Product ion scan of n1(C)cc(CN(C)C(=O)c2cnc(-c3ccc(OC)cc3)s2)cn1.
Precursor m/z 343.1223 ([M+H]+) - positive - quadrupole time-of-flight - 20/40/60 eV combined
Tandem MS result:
strong (>30%): 343.1235 [C17H19N4O2S+]
medium (5-30%): 95.0609 [C5H7N2+] 134.0613 149.0303 [C8H7NS+] 151.0233 177.0253 192.0488 [C10H10NOS+] 247.0546 [C12H11N2O2S+] 249.0704 [C12H13N2O2S+]
weak (<5%): 190.0328 [C10H8NOS+] 191.0404 [C8H7N4S+] 204.0401 218.0279 [C11H8NO2S+] 232.0338
CCS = 186.1
